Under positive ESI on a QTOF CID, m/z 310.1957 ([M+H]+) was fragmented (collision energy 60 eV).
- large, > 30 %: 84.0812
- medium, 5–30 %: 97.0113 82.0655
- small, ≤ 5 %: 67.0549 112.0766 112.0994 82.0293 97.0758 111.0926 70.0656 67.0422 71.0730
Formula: C16H27N3OS
Which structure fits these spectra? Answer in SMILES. CC(CNC(=O)N1CCCC(N(C)C)C1)Cc1cccs1
